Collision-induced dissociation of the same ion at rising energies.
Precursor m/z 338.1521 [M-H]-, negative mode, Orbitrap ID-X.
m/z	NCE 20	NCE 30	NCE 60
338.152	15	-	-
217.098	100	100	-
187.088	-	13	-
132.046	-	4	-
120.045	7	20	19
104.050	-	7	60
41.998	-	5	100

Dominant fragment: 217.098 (C12H13N2O2-) at low energy, 41.998 (CNO-) at high energy.
Fragments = 217.098 C12H13N2O2-, 187.088 C11H11N2O-, 120.045 C7H6NO-, 104.050 C7H6N-, 41.998 CNO-
Formula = C19H21N3O3
Smiles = O=C(NC(Cc1cccnc1)C(=O)NC1CCOC1)c1ccccc1
